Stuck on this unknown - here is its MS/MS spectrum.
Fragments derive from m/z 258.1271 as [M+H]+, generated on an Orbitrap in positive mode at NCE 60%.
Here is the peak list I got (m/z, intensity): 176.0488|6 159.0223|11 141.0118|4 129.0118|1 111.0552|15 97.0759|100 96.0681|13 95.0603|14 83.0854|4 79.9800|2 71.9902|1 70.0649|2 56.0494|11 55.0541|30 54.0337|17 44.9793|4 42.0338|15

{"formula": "C11H19N3O2S", "smiles": "c1(C)n[nH]c(C)c1S(=O)(=O)NCC1CCCC1"}
